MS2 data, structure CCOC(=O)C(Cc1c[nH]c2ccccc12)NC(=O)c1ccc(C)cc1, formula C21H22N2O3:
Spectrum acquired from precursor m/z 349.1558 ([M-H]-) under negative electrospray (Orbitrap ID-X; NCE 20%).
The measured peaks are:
Peak	Ion m/z	Relative
1	220.0963	0.81
2	192.0653	0.04
3	174.0547	1.00
